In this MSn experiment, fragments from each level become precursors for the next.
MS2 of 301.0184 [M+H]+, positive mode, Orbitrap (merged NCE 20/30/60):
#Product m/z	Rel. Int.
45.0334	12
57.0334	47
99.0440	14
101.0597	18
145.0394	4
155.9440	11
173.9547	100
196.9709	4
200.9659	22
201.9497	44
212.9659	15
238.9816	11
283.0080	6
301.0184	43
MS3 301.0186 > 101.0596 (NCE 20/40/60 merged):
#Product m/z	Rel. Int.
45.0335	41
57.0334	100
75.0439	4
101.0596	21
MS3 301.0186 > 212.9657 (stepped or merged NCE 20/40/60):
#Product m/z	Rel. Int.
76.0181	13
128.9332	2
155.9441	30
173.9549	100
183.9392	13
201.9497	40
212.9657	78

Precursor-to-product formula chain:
C11H14BrN2O3+ -(C6H5BrN2O)-> C5H9O2+
C11H14BrN2O3+ -(C4H8O2)-> C7H6BrN2O+
formula	C11H13BrN2O3
smiles	O=C(NCC1COCCO1)c1ncccc1Br
